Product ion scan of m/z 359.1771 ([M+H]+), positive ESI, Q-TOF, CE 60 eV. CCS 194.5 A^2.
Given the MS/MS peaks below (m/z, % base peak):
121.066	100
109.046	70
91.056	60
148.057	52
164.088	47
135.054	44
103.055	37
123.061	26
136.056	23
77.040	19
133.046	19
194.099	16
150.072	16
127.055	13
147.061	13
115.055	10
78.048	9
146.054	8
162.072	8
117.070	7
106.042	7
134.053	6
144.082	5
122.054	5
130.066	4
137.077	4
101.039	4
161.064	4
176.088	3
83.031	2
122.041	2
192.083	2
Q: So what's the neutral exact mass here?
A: 358.1693
Q: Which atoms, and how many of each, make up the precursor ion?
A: C20H24FN2O3+
Q: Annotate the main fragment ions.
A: 164.088 C10H11FN+, 148.057 C9H7FN+, 109.046 C7H6F+
Q: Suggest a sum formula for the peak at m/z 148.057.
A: C9H7FN+
Q: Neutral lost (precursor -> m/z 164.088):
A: C10H13NO3
Q: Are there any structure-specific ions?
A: 109.046 = fluorobenzyl
Q: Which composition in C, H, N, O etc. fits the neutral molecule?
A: C20H23FN2O3
Q: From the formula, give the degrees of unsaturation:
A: 10
Q: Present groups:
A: amide, methoxy, tertiary amine, benzene ring, morpholine, aryl fluoride
Q: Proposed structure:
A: c1cc(F)cc(C2CN(CC(=O)NCc3cccc(OC)c3)CCO2)c1
